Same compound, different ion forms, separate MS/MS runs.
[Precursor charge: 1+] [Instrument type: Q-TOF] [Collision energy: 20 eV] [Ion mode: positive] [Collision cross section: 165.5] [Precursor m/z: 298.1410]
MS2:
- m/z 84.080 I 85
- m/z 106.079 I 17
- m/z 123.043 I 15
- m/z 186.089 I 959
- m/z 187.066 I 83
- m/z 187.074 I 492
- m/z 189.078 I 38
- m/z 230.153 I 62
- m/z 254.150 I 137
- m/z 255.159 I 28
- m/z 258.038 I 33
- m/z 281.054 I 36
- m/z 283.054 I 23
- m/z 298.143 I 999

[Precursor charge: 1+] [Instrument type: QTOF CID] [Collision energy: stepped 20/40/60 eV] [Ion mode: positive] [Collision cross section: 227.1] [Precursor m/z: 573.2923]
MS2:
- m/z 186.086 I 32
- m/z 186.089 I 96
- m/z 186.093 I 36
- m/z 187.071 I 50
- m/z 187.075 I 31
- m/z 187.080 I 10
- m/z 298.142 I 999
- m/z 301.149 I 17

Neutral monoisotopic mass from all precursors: 275.1518 from 298.1410 as [M+Na]+; 275.1515 from 573.2923 as [2M+Na]+.
Q: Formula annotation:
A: C16H21NO3
Q: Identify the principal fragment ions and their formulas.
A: from the [M+Na]+ precursor, 230.153 C15H20NO+; 189.078 C11H11NO2+; 187.074 C10H12NaO2+; 186.089 C10H13NNaO+; 84.080 C5H10N+
Q: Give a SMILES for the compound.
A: CC(Cc1ccccc1)C(=O)NC(C)(C(=O)O)C1CC1
